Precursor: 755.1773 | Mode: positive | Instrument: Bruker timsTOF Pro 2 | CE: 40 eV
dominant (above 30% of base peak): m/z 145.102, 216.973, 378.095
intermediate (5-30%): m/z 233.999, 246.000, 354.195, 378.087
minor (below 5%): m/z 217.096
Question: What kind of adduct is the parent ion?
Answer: [2M+H]+
Question: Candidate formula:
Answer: C19H20ClNO3S
Question: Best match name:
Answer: 2-chloro-N-(2-cyclopropyl-2-phenylethyl)-5-methanesulfonylbenzamide
Question: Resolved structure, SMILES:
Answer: CS(=O)(=O)c1ccc(Cl)c(C(=O)NCC(c2ccccc2)C2CC2)c1
